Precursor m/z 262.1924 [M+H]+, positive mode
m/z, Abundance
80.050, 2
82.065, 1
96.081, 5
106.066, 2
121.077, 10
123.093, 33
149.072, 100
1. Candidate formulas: C12H24FN3O2 (-0.5 ppm), C13H28NO2P (-2.5 ppm), C14H28ClNO (-3.1 ppm), C15H23N3O (+3.9 ppm); 6 CHNOPSFCl formulas within 10 ppm
2. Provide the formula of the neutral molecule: C15H23N3O
3. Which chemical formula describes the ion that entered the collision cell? C15H24N3O+
4. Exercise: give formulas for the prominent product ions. 149.072 C8H9N2O+; 123.093 C7H11N2+; 121.077 C7H9N2+; 96.081 C6H10N+
5. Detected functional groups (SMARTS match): urea; pyridine
6. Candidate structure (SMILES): Cc1ccc(NC(=O)NC(C)(C)C2CCC2)c(C)n1
7. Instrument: Bruker timsTOF Pro 2
8. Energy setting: 40 eV
